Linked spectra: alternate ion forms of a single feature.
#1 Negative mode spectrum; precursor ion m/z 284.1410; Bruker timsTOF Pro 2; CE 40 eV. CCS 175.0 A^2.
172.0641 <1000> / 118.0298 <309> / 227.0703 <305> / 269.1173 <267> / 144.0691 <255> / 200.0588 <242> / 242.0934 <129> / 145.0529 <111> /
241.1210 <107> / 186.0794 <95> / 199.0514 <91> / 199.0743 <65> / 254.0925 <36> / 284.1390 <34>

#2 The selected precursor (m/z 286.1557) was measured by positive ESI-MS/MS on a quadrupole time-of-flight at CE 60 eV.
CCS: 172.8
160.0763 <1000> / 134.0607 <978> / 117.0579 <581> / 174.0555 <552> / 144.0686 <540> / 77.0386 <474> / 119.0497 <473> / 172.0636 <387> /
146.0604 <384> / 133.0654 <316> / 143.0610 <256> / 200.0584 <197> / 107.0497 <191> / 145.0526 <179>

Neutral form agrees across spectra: 285.1483 from 284.1410 as [M-H]-; 285.1484 from 286.1557 as [M+H]+.
FORMULA: C16H19N3O2
FRAGMENTS: from the [M+H]+ precursor, 200.0584 C11H8N2O2+, 172.0636 C10H8N2O+, 144.0686 C9H8N2+, 143.0610 C9H7N2+, 77.0386 C6H5+
SMILES: COc1cccc(-c2nc(C(=O)N3CC(C)C3)c(C)[nH]2)c1
NAME: 2-(3-methoxyphenyl)-5-methyl-4-(3-methylazetidine-1-carbonyl)-1H-imidazole
